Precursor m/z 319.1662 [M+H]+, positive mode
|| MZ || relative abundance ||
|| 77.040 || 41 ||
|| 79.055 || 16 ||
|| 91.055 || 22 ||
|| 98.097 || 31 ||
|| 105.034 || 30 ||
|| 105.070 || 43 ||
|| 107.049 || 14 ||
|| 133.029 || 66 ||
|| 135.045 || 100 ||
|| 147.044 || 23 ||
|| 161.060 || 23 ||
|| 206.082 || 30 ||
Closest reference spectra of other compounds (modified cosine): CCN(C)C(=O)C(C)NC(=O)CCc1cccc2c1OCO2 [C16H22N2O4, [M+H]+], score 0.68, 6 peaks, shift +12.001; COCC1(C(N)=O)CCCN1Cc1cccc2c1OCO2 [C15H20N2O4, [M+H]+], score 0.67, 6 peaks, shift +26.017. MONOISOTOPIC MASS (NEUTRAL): 318.1580. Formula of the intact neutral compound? C17H22N2O4. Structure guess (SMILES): O=C(O)c1cccc2c1OCCN(CC(=O)N1CCCCC1)C2. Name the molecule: 4-[2-oxo-2-(piperidin-1-yl)ethyl]-2,3,4,5-tetrahydro-1,4-benzoxazepine-9-carboxylic acid. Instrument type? Bruker timsTOF Pro 2. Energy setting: 60 eV. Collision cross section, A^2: 177.2.
